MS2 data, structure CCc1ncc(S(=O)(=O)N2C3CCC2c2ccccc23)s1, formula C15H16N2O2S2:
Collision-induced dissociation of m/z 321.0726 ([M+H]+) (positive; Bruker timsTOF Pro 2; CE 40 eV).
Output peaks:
193.011[999] 113.030[304] 177.987[193] 114.037[174] 112.022[86] 129.070[47] 164.979[29] 99.014[28] 130.033[24] 147.953[21]
Ion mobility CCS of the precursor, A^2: 168.1
